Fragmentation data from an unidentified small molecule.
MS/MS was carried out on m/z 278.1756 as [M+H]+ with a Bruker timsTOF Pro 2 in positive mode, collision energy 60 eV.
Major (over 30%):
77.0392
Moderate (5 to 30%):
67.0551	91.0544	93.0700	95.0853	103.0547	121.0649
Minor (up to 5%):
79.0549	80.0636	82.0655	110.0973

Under [M+H]+, neutral M equals 278.1756 - 1.0073 = 277.1683 Da.
8 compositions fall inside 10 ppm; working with C16H23NO3 (+1.9 ppm; RDBE 6).
Fragments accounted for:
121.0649 C8H9O+, loss of C8H15NO2
103.0547 C8H7+, loss of C8H17NO3
95.0853 C7H11+, loss of C9H13NO3
93.0700 C7H9+, loss of C9H15NO3
91.0544 C7H7+, loss of C9H17NO3
82.0655 C5H8N+, loss of C11H16O3
79.0549 C6H7+, loss of C10H17NO3
77.0392 C6H5+, loss of C10H19NO3; phenyl
67.0551 C5H7+, loss of C11H17NO3
Candidate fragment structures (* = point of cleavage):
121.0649 *C(C)Oc1ccccc1
95.0853 *CC1CCCCC1*
93.0700 *CC1CCCCC1*
79.0549 *c1ccccc1
Spectrum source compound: CC(Oc1ccccc1)C(=O)NCC1CCCCC1O, C16H23NO3.
